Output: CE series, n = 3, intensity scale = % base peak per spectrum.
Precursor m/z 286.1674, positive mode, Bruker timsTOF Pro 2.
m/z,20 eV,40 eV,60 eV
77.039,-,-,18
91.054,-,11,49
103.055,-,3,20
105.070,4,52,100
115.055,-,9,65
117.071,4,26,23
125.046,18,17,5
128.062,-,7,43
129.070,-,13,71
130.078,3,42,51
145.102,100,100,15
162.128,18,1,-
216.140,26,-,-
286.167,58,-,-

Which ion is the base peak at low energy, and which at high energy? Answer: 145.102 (C11H13+) and 105.070 (C8H9+), respectively.
What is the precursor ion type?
[M+H]+
Candidate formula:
C15H19N5O
In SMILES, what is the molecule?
Cc1ccccc1C1CCCN1C(=O)CCc1nn[nH]n1
